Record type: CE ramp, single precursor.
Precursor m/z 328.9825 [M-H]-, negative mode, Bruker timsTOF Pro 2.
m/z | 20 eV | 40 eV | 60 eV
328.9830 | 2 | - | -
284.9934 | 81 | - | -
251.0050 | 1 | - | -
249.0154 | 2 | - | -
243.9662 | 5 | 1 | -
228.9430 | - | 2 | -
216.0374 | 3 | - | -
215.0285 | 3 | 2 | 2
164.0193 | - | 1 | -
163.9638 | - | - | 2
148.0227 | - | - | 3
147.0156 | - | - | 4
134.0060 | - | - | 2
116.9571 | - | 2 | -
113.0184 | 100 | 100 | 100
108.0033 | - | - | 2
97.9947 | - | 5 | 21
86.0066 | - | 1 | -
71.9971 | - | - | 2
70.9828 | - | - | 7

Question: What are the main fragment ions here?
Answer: 284.9934 C11H10ClN2OS2-; 113.0184 C4H5N2S-
Question: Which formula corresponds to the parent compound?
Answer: C12H11ClN2O3S2
Question: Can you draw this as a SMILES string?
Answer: CC(C(=O)NCc1nc(C(=O)O)cs1)c1ccc(Cl)s1
